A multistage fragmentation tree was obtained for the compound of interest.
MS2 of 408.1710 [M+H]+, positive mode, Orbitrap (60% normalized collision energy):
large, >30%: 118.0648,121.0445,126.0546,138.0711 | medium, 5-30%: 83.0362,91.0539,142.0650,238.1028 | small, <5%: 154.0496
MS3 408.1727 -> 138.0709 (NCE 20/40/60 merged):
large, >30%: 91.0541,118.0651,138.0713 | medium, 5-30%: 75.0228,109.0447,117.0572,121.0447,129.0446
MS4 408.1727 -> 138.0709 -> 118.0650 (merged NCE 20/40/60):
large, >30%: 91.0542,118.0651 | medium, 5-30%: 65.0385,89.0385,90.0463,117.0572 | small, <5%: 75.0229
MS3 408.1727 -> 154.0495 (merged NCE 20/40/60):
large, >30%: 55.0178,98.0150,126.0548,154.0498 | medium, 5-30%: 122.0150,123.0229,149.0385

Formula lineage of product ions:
C23H23FN3O3+ -(C15H14N2O3)-> C8H9FN+ -(FH)-> C8H8N+
C23H23FN3O3+ -(C16H15FN2)-> C7H8NO3+
Formula: C23H22FN3O3
Smiles: COc1cc(CCC(=O)NCC(c2ccc(F)cc2)c2c[nH]c3ccccc23)on1
